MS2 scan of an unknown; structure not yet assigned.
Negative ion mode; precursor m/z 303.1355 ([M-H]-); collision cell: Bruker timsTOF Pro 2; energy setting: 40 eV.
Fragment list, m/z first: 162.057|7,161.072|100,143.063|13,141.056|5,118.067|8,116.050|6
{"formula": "C16H20N2O4", "smiles": "O=C(O)CC1(NC(=O)C2CC2c2cccnc2)CCCOC1"}
